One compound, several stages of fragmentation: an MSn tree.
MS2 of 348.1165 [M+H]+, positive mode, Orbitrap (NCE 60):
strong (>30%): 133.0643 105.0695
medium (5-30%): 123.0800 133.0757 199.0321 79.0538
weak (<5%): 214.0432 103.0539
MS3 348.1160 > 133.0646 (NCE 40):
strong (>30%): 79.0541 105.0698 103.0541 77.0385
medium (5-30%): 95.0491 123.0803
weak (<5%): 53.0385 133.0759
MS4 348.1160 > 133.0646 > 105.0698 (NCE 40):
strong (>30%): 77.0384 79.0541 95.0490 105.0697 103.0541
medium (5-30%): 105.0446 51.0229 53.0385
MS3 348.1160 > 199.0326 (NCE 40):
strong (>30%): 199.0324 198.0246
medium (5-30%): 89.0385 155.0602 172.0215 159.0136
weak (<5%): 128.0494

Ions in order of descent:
C20H18N3OS+ -(C11H9N3S)-> C9H9O+ -(CO)-> C8H9+
C20H18N3OS+ -(C9H11NO)-> C11H7N2S+
FORMULA: C20H17N3OS
SMILES: Cc1ccc(C(=O)Nc2cccc(-c3cn4ccsc4n3)c2)cc1C
